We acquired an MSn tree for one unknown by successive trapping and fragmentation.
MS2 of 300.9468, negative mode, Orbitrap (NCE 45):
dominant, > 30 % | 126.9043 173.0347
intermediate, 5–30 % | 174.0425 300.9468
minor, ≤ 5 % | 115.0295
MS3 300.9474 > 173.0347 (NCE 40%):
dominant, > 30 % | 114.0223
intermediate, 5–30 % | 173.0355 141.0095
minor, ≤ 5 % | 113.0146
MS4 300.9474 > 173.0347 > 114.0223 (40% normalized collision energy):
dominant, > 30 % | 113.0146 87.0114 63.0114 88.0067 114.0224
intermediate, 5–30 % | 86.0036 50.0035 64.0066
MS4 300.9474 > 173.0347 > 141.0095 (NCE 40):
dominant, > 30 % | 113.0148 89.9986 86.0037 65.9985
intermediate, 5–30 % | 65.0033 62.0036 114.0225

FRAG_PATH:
C9H6IN2O2- -(HI)-> C9H5N2O2- -(C2H3O2)-> C7H2N2-
C9H6IN2O2- -(HI)-> C9H5N2O2- -(CH4O)-> C8HN2O-
- The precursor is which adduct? [M-H]-
- What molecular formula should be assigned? C9H7IN2O2
- Give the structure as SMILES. COC(=O)c1ccc2n[nH]c(I)c2c1
